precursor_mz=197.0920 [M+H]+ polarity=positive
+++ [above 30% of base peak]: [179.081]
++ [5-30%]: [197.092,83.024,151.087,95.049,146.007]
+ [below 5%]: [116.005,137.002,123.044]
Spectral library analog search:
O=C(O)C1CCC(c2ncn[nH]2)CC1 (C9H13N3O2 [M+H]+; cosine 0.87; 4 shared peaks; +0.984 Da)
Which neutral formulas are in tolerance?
C9H12N2O3 (-0.4 ppm), C7H14F2N2S (+0.8 ppm)
Molecular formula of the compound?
C9H12N2O3
Elemental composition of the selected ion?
C9H13N2O3+
Main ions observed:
179.081 C9H11N2O2+; 151.087 C8H11N2O+; 95.049 C6H7O+; 83.024 C3H3N2O+
In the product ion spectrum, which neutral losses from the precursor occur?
H2O (water) to 179.081, CH2O2 (formic acid (or H2O + CO)) to 151.087
Please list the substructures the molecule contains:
carboxylic acid
Best-matching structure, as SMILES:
CC1(C)C(C(=O)O)C1c1nc(C)no1
Instrument:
Orbitrap ID-X
Energy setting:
15% (normalized)
